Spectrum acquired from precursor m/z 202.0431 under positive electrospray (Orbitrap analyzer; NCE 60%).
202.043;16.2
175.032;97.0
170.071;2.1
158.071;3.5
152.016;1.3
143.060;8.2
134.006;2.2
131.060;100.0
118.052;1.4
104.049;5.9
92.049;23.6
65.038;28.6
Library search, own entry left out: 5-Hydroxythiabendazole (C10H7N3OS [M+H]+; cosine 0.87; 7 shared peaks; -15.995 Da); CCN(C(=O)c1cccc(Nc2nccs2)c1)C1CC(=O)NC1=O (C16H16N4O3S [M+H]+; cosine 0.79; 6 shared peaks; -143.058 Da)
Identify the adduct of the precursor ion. [M+H]+
MolecularFormula: C10H7N3S
Likely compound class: Benzimidazoles
Substructures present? benzene ring, imidazole, thiazole
Candidate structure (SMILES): c1ccc2[nH]c(-c3cscn3)nc2c1
Compound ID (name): thiabendazole
